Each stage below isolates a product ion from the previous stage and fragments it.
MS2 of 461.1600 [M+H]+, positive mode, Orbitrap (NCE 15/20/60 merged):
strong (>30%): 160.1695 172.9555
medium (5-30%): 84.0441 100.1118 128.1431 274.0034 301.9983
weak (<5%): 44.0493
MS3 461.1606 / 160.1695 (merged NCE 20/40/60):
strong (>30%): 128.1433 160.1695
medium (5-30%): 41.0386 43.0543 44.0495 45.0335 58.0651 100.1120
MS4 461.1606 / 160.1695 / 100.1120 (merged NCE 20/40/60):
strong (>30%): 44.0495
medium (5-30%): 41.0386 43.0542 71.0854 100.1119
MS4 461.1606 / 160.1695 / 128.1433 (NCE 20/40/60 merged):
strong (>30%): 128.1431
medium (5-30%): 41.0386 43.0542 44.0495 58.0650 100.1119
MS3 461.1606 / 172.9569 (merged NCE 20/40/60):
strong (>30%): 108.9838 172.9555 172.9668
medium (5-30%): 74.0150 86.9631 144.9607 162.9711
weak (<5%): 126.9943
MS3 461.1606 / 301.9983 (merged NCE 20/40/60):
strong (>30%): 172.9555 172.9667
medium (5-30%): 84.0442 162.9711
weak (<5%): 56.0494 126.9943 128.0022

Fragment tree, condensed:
C21H31Cl2N2O5+, minus C12H9Cl2NO4 gives C9H22NO+, minus C3H8O gives C6H14N+
C21H31Cl2N2O5+, minus C12H9Cl2NO4 gives C9H22NO+, minus CH4O gives C8H18N+
C21H31Cl2N2O5+, minus C9H21NO gives C12H10Cl2NO4+
Q: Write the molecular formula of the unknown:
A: C21H30Cl2N2O5
Q: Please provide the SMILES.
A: COCCCN(CCCCC)C(=O)C(CCC(=O)O)NC(=O)c1ccc(Cl)c(Cl)c1
Q: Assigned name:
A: Loxiglumide
